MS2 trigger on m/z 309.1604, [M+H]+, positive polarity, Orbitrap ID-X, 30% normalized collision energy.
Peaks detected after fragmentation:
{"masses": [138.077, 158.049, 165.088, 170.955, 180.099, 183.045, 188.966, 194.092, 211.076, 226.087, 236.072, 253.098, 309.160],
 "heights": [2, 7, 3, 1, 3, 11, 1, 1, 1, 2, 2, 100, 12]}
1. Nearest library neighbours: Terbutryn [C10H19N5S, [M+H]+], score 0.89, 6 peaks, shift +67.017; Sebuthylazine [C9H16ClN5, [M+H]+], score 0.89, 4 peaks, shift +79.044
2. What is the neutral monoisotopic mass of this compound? 308.1532
3. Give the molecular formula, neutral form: C12H20N8S
4. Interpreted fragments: 253.098 C8H13N8S+
5. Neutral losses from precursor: C4H8 (butene) to 253.098
6. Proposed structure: CCNc1nc(NC(C)(C)C)nc(-n2cnc(SC)n2)n1
7. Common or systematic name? N2-TERT-BUTYL-N4-ETHYL-6-[3-(METHYLSULFANYL)-1H-1,2,4-TRIAZOL-1-YL]-1,3,5-TRIAZINE-2,4-DIAMINE
